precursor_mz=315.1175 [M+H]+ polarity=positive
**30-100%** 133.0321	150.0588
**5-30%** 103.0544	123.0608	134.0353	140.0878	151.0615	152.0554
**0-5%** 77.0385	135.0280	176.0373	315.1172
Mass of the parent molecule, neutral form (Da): 314.1100. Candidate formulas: C14H19FN2O3S (+0.6 ppm), C8H19ClN6O5 (-1.0 ppm), C9H22N4O4S2 (+6.3 ppm), C22H18S (-8.6 ppm); 52 CHNOPSFCl formulas within 10 ppm. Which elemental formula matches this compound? C14H19FN2O3S. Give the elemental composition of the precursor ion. C14H20FN2O3S+. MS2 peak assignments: 150.0588 C5H12NO2S+, 133.0321 C5H9O2S+, 123.0608 C8H8F+. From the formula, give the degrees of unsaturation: 6. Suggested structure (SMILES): O=C(NCCc1cccc(F)c1)NCC1CCS(=O)(=O)C1. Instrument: Bruker timsTOF Pro 2. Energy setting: 20/40/60 eV combined. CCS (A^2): 165.6.
